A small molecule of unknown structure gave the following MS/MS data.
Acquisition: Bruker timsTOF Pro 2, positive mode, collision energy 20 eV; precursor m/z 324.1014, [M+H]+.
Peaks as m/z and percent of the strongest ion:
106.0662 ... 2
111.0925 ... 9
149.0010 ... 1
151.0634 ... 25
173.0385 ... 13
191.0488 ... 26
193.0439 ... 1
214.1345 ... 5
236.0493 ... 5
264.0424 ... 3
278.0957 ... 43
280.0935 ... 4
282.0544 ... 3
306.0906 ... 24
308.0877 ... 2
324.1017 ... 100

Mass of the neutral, [M+H]+ basis: 324.1014 - 1.0073 = 323.0941 Da
66 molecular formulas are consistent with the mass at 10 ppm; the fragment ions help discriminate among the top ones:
C12H11F2N7O2 -0.3 ppm, 90%
C14H17N3O4S +0.5 ppm, 95%
C13H15FN5O2P -1.9 ppm, 93%
C11H18FN3O5S -3.1 ppm, 90%
C9H18ClN7O2S +3.1 ppm, 93%
Tied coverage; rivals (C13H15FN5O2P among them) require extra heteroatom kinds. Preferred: C14H17N3O4S, +0.5 ppm, RDBE 8.
Top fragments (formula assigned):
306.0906 C14H16N3O3S+, loss of water (H2O)
282.0544 C11H12N3O4S+, loss of propene (C3H6)
278.0957 C13H16N3O2S+, loss of formic acid (or H2O + CO) (CH2O2)
236.0493 C10H10N3O2S+, loss of C4H8O2
151.0634 C8H9NO2+, loss of C6H9N2O2S
111.0925 C6H11N2+, loss of C8H7NO4S
Bond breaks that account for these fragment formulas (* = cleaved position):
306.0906 *C(=O)Cc1cccc(NS(=O)(=O)c2cn(C(C)C)cn2)c1
282.0544 *n1cnc(S(=O)(=O)Nc2cccc(CC(=O)O)c2)c1
278.0957 *Cc1cccc(NS(=O)(=O)c2cn(C(C)C)cn2)c1
236.0493 *Cc1cccc(NS(=O)(=O)c2cn(*)cn2)c1
Identified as CC(C)n1cnc(S(=O)(=O)Nc2cccc(CC(=O)O)c2)c1 (molecular formula C14H17N3O4S).
